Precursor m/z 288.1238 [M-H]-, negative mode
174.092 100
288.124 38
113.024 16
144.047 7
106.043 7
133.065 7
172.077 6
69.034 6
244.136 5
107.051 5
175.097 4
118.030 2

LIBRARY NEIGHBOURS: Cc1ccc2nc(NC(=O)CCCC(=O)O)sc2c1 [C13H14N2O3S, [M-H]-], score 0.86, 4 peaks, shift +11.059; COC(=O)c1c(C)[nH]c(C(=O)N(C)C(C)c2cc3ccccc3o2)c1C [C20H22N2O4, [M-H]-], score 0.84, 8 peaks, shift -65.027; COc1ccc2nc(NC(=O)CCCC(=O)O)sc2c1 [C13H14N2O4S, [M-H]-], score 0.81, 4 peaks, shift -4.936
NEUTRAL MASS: 289.1314
FORMULA: C16H19NO4
NEUTRAL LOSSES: CO2 (carbon dioxide) to 244.136
SMILES: CC(c1cc2ccccc2o1)N(C)C(=O)CCCC(=O)O
INSTRUMENT: Bruker timsTOF Pro 2
COLLISION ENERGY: stepped 20/40/60 eV
CCS: 184.7
